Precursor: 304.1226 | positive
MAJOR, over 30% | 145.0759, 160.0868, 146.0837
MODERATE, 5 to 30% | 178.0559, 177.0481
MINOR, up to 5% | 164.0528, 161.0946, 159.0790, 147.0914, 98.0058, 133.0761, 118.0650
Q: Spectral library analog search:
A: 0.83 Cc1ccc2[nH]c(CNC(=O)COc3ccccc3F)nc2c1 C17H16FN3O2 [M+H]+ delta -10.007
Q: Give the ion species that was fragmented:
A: [M+H]+
Q: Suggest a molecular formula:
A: C14H17N5OS
Q: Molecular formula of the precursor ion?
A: C14H18N5OS+
Q: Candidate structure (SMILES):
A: COCCc1nnc2sc(-c3ccc(N(C)C)cc3)nn12
Q: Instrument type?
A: Orbitrap ID-X
Q: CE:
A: NCE 60
